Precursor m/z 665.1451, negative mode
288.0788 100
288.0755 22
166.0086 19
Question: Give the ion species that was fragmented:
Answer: [2M-H]-
Question: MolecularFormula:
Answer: C17H16ClNO4
Question: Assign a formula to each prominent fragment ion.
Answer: 288.0788 C16H15ClNO2-
Question: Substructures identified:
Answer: carboxylic acid, amide, methoxy, benzene ring, aryl chloride
Question: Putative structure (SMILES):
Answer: COCc1ccc(C(=O)NC(C(=O)O)c2ccc(Cl)cc2)cc1
Question: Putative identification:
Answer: 2-(4-chlorophenyl)-2-{[4-(methoxymethyl)phenyl]formamido}acetic acid
Question: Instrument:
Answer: Bruker timsTOF Pro 2
Question: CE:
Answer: 40 eV
Question: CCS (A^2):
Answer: 259.8
